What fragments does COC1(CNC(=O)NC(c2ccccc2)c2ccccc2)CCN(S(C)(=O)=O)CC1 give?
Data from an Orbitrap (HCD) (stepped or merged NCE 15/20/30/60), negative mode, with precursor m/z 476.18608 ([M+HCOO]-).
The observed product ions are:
strong (>30%): 44.99764 189.06918 [C7H13N2O2S-] 430.17972 [C22H28N3O4S-] 208.07559 [C6H14N3O3S-] 93.99617 [CH4NO2S-]
medium (5-30%): 78.98521 [CH3O2S-] 476.18509 162.05855 [C6H12NO2S-]
